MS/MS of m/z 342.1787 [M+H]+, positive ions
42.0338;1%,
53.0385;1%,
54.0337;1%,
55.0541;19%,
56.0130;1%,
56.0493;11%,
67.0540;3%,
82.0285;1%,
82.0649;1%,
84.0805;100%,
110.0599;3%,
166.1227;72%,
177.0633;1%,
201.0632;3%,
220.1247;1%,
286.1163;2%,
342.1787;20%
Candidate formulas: C17H22F3N3O (-0.2 ppm), C14H23F4N3O2 (-3.6 ppm), C13H24N7O2P (-4.4 ppm); 20 CHNOPSFCl formulas within 5 ppm
Composition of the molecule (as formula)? C17H22F3N3O
Are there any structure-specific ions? 84.0805 = tetrahydropyridinium (piperidine type)
In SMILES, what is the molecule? FC(F)(F)c1cccnc1N(C)C1CCCN(C(=O)CC2CC2)C1
Which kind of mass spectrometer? Orbitrap ID-X, MSn scans merged into one pseudo-MS2
Energy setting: merged NCE 20/30/40/60
